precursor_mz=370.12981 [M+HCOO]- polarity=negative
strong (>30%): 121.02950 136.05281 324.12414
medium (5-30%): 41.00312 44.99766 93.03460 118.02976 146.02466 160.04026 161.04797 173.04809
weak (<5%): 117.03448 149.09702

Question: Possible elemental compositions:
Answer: C19H19NO4 (+0.6 ppm), C13H20N5O3P (+3.8 ppm), C14H19F4NO3 (+4.6 ppm); 20 CHNOPSFCl formulas within 5 ppm
Question: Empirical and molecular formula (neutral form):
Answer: C19H19NO4
Question: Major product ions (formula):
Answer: 324.12414 C19H18NO4-; 173.04809 C10H7NO2-; 161.04797 C9H7NO2-; 160.04026 C9H6NO2-; 136.05281 C8H8O2-; 121.02950 C7H5O2-; 93.03460 C6H5O-
Question: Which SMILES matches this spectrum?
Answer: COc1ccc(CCNc2cc(=O)oc3ccccc23)cc1OC
Question: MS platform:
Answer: Orbitrap ID-X, MSn scans merged into one pseudo-MS2
Question: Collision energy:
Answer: NCE 15/20/40/60 merged
